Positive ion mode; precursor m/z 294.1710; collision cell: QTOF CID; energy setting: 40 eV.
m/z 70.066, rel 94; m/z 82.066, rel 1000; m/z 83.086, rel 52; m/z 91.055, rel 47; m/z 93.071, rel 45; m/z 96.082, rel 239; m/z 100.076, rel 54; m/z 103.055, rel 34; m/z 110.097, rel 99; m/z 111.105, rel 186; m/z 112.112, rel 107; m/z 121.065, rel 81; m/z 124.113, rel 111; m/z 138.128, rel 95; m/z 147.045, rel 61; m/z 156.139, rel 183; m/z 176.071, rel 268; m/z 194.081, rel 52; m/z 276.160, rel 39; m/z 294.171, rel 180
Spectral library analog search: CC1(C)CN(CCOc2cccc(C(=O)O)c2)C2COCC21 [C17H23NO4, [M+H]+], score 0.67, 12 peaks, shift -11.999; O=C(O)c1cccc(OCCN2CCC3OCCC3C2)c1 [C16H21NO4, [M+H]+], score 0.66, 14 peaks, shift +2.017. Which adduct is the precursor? [M+H]+. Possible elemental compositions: C16H23NO4 (+3.5 ppm), C11H24ClN5O2 (+6.4 ppm), C9H20FN7O3 (+8.7 ppm); 15 CHNOPSFCl formulas within 10 ppm. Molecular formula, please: C16H23NO4. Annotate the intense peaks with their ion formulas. 176.071 C10H10NO2+, 156.139 C9H18NO+, 124.113 C8H14N+, 112.112 C7H14N+, 111.105 C7H13N+, 110.097 C7H12N+, 96.082 C6H10N+, 82.066 C5H8N+. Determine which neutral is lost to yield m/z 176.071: C6H14O2. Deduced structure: CCC1(O)CCN(CCOc2cccc(C(=O)O)c2)CC1. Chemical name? 3-[2-(4-ethyl-4-hydroxypiperidin-1-yl)ethoxy]benzoic acid.
